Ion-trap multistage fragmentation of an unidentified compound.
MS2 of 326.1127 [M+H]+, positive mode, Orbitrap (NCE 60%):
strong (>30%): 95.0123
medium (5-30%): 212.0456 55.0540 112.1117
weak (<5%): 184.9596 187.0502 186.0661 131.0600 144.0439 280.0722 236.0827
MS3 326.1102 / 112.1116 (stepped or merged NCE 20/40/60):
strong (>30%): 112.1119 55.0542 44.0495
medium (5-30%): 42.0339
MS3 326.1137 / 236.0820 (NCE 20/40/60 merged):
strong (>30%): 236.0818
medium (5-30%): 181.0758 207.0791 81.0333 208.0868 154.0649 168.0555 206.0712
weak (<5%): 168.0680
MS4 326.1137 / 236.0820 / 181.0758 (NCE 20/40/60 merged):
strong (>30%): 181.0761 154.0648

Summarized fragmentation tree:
C17H16N3O4+, minus C3H6O3 gives C14H10N3O+, minus C2HNO gives C12H9N2+
Question: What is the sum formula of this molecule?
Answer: C17H15N3O4
Question: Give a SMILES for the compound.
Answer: c1ccccc1-n1ncc(C(=O)OCC)c1NC(=O)c1ccco1
